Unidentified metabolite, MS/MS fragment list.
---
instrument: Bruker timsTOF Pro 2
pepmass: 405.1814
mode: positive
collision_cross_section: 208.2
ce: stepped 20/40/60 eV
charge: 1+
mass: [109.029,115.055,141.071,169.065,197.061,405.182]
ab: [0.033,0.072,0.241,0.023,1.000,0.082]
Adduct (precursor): [M+H]+
Parent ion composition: C24H25N2O4+
Can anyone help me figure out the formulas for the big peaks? 197.061 C13H9O2+, 141.071 C11H9+, 109.029 C6H5O2+
What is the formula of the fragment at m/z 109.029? C6H5O2+
Anyone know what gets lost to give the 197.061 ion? C11H16N2O2
What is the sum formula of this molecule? C24H24N2O4
What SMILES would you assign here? Cc1occc1C(=O)NC1CCN(C(=O)c2ccc(Oc3ccccc3)cc2)CC1
